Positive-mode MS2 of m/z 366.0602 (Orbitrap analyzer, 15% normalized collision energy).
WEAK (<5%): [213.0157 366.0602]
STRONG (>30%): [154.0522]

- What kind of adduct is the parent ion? [M+H]+
- what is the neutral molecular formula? C10H13FN5O7P
- Assigned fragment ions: 213.0157 C5H10O7P+, 154.0522 C5H5FN5+
- Structural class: Purine nucleotides / Purine ribonucleotides
- Exam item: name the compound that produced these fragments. fludarabine phosphate
- Please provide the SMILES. C1(O)C(O)C(COP(=O)(O)O)OC1n1cnc2c(N)nc(F)nc21
